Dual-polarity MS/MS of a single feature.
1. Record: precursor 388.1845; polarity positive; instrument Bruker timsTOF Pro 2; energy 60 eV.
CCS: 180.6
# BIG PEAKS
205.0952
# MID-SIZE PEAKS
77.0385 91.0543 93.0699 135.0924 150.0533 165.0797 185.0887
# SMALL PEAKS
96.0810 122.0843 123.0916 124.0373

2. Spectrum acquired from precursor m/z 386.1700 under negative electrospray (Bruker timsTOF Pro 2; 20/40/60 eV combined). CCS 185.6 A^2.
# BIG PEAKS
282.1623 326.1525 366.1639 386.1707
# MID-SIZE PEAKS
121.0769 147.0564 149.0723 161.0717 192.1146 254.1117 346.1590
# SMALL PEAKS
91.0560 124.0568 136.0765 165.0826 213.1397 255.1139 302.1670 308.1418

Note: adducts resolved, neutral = 387.1772 from 388.1845 as [M+H]+; 387.1773 from 386.1700 as [M-H]-.
Question: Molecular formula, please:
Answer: C18H24F3N3O3
Question: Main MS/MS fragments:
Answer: from the [M+H]+ precursor, 205.0952 C9H12F3N2+; 185.0887 C9H11F2N2+; 93.0699 C7H9+; 91.0543 C7H7+; 77.0385 C6H5+
Question: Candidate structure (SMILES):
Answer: C1C(C(=O)O)CC2CC(NC(=O)C(C)c3c(C)nn(CC(F)(F)F)c3C)C12
